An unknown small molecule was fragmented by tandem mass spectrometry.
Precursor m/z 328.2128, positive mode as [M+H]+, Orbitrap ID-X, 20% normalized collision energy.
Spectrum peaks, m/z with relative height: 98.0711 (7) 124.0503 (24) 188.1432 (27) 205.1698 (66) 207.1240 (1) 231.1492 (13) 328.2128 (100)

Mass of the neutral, [M+H]+ basis: 328.2128 - 1.0073 = 327.2055 Da
Searched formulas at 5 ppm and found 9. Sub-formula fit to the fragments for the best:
C18H25N5O -1.2 ppm, 100%
C10H27ClFN9 -2.1 ppm, 68%
C15H26FN5O2 -4.7 ppm, 91%
Note: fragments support C18H25N5O best. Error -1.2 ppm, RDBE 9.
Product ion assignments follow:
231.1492 C14H19N2O+, loss of C4H7N3
205.1698 C13H21N2+, loss of C5H5N3O
188.1432 C13H18N+, loss of C5H8N4O
124.0503 C5H6N3O+, loss of C13H20N2
98.0711 C4H8N3+, loss of C14H18N2O
Annotation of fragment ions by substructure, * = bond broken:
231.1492 *C(=O)NC1CCN(CCc2ccccc2)CC1
205.1698 *NC1CCN(CCc2ccccc2)CC1
188.1432 *C1CCN(CCc2ccccc2)CC1
124.0503 *C(=O)Nc1ccn(C)n1
The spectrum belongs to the C18H25N5O compound Cn1ccc(NC(=O)NC2CCN(CCc3ccccc3)CC2)n1.
